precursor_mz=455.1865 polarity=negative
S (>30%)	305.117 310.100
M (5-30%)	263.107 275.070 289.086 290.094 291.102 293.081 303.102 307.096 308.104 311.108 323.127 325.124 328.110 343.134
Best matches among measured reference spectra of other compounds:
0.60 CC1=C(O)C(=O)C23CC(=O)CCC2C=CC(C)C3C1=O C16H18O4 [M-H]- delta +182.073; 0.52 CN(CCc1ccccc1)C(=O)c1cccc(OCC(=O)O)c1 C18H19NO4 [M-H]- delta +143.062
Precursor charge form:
[M+HCOO]-
Deduce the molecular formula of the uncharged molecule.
C22H28F2O5
Identify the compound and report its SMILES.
FC12C(O)CC3(C)C(CC(C)C3(O)C(=O)CO)C1CC(F)C1=CC(=O)C=CC12C
Instrument:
Orbitrap ID-X
CE:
NCE 60%
